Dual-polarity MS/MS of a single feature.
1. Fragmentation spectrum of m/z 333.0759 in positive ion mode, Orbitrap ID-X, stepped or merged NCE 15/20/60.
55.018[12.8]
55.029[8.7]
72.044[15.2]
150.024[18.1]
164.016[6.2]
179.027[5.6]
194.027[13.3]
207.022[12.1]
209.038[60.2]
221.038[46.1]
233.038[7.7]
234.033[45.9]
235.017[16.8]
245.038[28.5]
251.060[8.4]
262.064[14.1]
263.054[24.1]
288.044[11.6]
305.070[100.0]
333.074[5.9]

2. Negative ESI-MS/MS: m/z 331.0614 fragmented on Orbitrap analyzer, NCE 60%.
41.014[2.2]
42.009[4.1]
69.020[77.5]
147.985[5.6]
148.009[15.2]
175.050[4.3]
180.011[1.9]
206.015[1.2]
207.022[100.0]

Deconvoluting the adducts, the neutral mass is 332.0686 from 333.0759 as [M+H]+; 332.0687 from 331.0614 as [M-H]-.
Question: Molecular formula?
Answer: C13H12N6O3S
Question: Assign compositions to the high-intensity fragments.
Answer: from the [M+H]+ precursor, 245.038 C12H9N2O2S+; 235.017 C10H7N2O3S+; 221.038 C10H9N2O2S+; 209.038 C9H9N2O2S+; 150.024 C7H6N2S+
Question: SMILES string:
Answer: COC(=O)c1ccc2nc(NC(=O)CCn3cnnn3)sc2c1
